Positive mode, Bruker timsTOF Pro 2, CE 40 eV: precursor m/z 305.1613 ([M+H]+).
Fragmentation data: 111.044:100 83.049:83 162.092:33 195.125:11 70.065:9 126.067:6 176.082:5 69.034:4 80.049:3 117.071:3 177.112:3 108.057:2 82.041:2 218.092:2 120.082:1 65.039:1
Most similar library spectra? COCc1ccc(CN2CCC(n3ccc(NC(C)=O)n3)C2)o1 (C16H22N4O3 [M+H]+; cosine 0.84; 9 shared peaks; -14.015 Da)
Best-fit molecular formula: C15H20N4O3
Calculated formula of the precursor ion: C15H21N4O3+
Connectivity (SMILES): CC(=O)Nc1ccn(C2CCN(Cc3ccc(CO)o3)C2)n1
